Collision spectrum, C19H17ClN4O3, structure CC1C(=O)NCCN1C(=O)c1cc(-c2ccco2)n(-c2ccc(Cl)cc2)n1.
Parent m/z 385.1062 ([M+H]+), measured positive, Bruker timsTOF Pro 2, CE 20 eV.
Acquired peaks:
271.0278 | 100
289.0380 | 4
314.0702 | 48
339.1006 | 2
357.1123 | 87
385.1074 | 80
Collision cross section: 195.3
